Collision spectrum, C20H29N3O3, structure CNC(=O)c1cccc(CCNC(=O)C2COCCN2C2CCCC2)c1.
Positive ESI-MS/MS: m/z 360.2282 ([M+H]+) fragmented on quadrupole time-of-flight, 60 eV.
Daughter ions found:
69.0706 : 3%
84.0451 : 3%
86.0606 : 100%
103.0554 : 3%
105.0704 : 6%
131.0496 : 6%
133.0653 : 5%
148.0762 : 5%
154.1232 : 25%
162.0920 : 6%
Collision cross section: 181.5
